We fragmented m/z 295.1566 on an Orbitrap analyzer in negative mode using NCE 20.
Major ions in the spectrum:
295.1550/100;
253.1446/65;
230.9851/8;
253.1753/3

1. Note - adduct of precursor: [M-H]-
2. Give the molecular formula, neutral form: C17H20N4O
3. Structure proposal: CC(=O)N1CCC(Nc2cc(-c3ccccc3)ncn2)CC1
4. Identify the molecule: 1-{4-[(6-phenylpyrimidin-4-yl)amino]piperidin-1-yl}ethan-1-one
